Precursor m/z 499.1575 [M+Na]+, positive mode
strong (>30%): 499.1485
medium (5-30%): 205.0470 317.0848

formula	C24H28O10
fragments	205.0470 C9H10NaO4+
class	Prenol lipids / Terpene lactones
smiles	COC(=O)C1(O)C(OC(C)=O)CCC2C3(CC(c4ccoc4)OC3=O)C(C)=CCC21C(=O)OC
instrument	Orbitrap ID-X
collision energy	merged NCE 20/45/60
